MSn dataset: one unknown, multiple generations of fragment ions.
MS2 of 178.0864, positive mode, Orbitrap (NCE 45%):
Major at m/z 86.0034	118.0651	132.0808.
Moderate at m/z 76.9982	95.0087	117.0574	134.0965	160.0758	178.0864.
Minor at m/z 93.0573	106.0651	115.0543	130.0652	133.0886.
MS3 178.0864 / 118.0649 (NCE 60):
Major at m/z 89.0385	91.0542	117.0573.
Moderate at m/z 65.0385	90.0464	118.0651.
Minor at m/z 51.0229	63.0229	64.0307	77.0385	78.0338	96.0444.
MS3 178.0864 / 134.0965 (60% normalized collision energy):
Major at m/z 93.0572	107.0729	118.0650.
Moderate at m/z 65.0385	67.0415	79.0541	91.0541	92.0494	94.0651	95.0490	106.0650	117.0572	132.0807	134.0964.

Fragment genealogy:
C10H12NO2+, minus C2H4O2 gives C8H8N+
C10H12NO2+, minus CO2 gives C9H12N+
Ion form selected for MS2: [M+H]+
Give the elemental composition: C10H11NO2
In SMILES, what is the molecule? Cc1ccncc1C1CC1C(=O)O
